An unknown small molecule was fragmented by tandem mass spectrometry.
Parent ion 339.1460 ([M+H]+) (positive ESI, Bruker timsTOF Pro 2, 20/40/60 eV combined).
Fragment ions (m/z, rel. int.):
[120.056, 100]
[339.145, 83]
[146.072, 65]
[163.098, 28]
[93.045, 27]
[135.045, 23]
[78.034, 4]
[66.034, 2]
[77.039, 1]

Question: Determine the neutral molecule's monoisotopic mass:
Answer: 338.1379
Question: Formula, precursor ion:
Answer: C18H19N4O3+
Question: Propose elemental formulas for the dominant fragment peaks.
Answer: 163.098 C8H11N4+, 146.072 C8H8N3+, 135.045 C8H7O2+, 120.056 C6H6N3+, 78.034 C5H4N+
Question: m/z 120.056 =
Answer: C6H6N3+
Question: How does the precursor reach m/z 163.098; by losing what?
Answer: C10H8O3
Question: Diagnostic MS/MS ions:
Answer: 135.045 = methylenedioxybenzyl or methoxybenzoyl
Question: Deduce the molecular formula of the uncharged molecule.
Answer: C18H18N4O3
Question: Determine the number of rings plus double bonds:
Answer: 12
Question: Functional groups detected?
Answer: amide; benzene ring; pyridine
Question: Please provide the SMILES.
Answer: c1ccn2c(C(C)NC(=O)CCc3ccc4c(c3)OCO4)nnc2c1
